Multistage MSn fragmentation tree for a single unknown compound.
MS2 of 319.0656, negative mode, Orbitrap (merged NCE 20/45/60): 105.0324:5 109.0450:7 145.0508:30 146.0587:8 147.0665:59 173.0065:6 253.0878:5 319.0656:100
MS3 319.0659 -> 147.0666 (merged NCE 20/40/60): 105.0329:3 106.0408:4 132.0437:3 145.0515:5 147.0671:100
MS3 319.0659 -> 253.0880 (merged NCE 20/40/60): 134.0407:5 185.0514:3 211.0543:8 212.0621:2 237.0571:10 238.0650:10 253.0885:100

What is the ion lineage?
C14H12FN4O2S- -(C7H5FO2S)-> C7H7N4-
Which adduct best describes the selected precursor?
[M-H]-
What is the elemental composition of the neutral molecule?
C14H13FN4O2S
Give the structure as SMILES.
Cc1nc2c(NS(=O)(=O)c3ccc(F)c(C)c3)cccn2n1
What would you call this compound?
4-FLUORO-3-METHYL-N-{2-METHYL-[1,2,4]TRIAZOLO[1,5-A]PYRIDIN-8-YL}BENZENE-1-SULFONAMIDE
